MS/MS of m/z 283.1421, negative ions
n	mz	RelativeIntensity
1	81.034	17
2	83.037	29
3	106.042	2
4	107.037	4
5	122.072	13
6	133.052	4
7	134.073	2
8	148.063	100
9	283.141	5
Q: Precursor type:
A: [M-H]-
Q: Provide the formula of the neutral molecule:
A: C13H16N8
Q: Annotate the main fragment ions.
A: 148.063 C6H6N5-, 133.052 C6H5N4-, 122.072 C6H8N3-, 107.037 C4H3N4-, 81.034 C3H3N3-
Q: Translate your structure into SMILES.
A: Cc1cc(N2CCCC(c3nnc[nH]3)C2)n2ncnc2n1
Q: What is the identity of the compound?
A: 1-{5-methyl-[1,2,4]triazolo[1,5-a]pyrimidin-7-yl}-3-(4H-1,2,4-triazol-3-yl)piperidine
Q: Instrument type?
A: Bruker timsTOF Pro 2
Q: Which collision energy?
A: 40 eV
Q: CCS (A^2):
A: 167.0
